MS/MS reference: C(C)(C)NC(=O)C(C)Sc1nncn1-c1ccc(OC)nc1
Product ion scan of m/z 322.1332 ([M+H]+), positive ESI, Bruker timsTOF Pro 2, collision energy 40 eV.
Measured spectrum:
263.0603	94
235.0652	999
209.0501	73
208.0417	56
207.0343	70
177.0781	123
167.0278	403
152.0046	24
150.0675	41
104.0169	25
86.0973	52
